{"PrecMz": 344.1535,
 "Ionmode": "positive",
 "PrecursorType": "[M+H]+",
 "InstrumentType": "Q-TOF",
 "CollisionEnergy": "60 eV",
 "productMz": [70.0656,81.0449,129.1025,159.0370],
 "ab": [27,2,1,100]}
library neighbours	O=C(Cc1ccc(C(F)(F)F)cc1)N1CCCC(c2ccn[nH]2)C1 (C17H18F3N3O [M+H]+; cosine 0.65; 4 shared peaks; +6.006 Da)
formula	C14H19F2N5O3
fragments	159.0370 C6H5F2N2O+, 70.0656 C4H8N+
rdbe	7
smiles	C1CCN(C(=O)CNC(=O)c2cc(C(F)F)n(C)n2)C1C(=O)NC
name	5-(difluoromethyl)-1-methyl-N-{2-[2-(methylcarbamoyl)pyrrolidin-1-yl]-2-oxoethyl}-1H-pyrazole-3-carboxamide
